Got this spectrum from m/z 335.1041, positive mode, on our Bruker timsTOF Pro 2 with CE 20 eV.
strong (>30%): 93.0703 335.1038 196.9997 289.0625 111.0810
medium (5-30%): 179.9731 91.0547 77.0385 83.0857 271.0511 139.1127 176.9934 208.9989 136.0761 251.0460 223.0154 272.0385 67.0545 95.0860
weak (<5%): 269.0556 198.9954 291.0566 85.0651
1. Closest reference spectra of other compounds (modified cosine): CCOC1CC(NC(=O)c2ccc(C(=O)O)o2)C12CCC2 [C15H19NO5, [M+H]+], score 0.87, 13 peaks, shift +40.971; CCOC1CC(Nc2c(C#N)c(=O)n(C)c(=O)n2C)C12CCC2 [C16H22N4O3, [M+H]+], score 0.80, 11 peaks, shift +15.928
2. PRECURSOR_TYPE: [M+H]+
3. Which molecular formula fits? C14H17F3N2O2S
4. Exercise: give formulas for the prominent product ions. 289.0625 C12H12F3N2OS+, 196.9997 C5H4F3N2OS+, 179.9731 C5HF3NOS+, 111.0810 C7H11O+, 93.0703 C7H9+, 91.0547 C7H7+, 83.0857 C6H11+, 77.0385 C6H5+
5. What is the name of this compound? N-{3-ethoxyspiro[3.3]heptan-1-yl}-5-(trifluoromethyl)-1,3-thiazole-4-carboxamide
6. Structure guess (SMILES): C1C(NC(=O)c2ncsc2C(F)(F)F)C2(CCC2)C1OCC
